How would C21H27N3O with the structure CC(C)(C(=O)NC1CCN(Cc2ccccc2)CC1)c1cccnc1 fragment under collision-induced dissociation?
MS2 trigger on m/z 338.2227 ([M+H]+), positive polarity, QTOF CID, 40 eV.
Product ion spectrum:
- 82.0663 [27] "C5H8N+"
- 91.0553 [999] "C7H7+"
- 120.0815 [274] "C8H10N+"
- 165.1024 [26] "C9H13N2O+"
- 172.1128 [63] "C12H14N+"
- 174.1285 [248] "C12H16N+"
- 231.1498 [31] "C14H19N2O+"
- 338.2238 [88] "C21H28N3O+"
CCS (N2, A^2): 183.8
